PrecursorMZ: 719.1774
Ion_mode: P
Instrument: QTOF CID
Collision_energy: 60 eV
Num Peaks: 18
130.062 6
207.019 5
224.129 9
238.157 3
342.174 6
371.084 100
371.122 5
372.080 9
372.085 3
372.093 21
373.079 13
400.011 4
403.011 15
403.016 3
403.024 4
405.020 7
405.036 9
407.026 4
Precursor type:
[2M+Na]+
Neutral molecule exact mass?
348.0944
What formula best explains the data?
C17H17FN2O3S
